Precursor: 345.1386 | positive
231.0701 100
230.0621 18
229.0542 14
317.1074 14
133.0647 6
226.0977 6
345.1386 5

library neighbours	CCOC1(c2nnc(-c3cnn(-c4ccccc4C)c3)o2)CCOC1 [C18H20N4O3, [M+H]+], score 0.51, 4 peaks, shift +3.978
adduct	[M+H]+
neutral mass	344.1307
formula	C17H20N4O2S
fragments	317.1074 C15H17N4O2S+; 231.0701 C11H11N4S+; 229.0542 C11H9N4S+
smiles	CCOC(=O)C(CC)Sc1nnc(-c2c[nH]c3ccccc23)n1C
instrument	Orbitrap ID-X
collision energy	NCE 45%
